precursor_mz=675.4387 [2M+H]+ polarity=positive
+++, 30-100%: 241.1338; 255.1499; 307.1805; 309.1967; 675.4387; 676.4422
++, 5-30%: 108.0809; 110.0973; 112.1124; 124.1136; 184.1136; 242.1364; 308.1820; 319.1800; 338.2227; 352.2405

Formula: C21H27N3O
Groups: amide; secondary amine; tertiary amine; benzene ring; piperidine
Smiles: CCN(C(=O)CN1CCC2(CCN2)CC1)c1cccc2ccccc12
Instrument: Bruker timsTOF Pro 2
Collision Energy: 20/40/60 eV combined
Ccs: 269.9
